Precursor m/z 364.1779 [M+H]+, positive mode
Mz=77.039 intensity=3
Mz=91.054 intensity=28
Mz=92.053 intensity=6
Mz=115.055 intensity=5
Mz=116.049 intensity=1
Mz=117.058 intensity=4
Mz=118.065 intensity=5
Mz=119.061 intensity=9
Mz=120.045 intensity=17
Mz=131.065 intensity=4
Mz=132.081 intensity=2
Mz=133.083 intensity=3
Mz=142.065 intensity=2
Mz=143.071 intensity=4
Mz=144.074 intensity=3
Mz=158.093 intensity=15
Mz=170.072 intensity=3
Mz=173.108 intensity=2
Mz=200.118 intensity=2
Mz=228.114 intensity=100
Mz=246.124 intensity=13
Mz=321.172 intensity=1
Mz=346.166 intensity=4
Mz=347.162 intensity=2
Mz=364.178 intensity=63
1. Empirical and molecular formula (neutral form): C20H21N5O2
2. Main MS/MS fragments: 346.166 C20H20N5O+, 228.114 C13H14N3O+, 120.045 C7H6NO+, 119.061 C7H7N2+, 91.054 C7H7+, 77.039 C6H5+
3. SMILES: N(C(=O)c1nc(C)n(-c2ccccc2C(C)C)n1)c1ccc(C(N)=O)cc1
4. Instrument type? Bruker timsTOF Pro 2
5. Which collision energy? 20/40/60 eV combined
6. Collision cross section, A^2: 199.5
